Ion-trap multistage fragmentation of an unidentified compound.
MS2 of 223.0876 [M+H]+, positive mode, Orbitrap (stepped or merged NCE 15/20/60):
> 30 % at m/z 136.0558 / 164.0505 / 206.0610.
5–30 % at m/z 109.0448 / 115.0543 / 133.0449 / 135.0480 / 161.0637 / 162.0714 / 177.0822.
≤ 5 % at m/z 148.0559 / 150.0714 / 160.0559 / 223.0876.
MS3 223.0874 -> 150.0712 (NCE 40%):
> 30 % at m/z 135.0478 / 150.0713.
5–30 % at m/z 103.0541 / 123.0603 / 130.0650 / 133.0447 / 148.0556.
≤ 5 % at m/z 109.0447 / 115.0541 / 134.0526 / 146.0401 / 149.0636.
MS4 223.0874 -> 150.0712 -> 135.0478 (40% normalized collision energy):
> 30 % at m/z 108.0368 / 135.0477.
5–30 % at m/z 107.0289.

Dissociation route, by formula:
C11H12FN2O2+ -(C2H3NO2)-> C9H9FN+ -(CH3)-> C8H6FN+
FORMULA	C11H11FN2O2
SMILES	[nH]1cc(CC(N)C(=O)O)c2ccc(F)cc12
NAME	6-Fluoro-DL-tryptophan
